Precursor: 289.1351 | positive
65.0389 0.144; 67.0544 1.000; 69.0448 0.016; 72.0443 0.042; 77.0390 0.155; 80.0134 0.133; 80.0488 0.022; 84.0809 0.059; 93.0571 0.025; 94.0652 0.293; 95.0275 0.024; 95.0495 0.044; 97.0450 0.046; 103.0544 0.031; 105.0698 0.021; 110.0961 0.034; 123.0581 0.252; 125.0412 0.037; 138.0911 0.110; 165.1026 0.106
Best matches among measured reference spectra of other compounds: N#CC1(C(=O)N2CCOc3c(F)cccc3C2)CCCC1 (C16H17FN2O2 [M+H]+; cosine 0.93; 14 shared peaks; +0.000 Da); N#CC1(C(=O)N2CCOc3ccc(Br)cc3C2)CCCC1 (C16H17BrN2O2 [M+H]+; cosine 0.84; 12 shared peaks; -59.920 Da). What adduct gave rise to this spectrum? [M+H]+. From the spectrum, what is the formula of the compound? C16H17FN2O2. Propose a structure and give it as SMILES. N#CC1(C(=O)N2CCOc3cccc(F)c3C2)CCCC1. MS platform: Bruker timsTOF Pro 2. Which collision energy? 60 eV. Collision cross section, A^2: 161.8.
